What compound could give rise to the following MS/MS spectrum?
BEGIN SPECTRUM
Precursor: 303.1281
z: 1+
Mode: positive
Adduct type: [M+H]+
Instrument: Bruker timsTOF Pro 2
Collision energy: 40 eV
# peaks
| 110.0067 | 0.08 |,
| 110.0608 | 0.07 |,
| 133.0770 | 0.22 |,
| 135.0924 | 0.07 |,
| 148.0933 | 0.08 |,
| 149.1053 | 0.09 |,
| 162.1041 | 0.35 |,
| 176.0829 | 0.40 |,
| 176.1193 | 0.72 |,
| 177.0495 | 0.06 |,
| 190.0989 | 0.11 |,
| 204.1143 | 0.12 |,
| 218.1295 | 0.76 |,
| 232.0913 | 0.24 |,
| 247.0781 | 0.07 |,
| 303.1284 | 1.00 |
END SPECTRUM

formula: C15H18N4OS
groups: aniline nitrogen, morpholine, thiazole, pyrimidine
smiles: Cc1cc(N2CCOC(c3nccs3)C2)nc(C2CC2)n1
name: 4-(2-cyclopropyl-6-methylpyrimidin-4-yl)-2-(1,3-thiazol-2-yl)morpholine
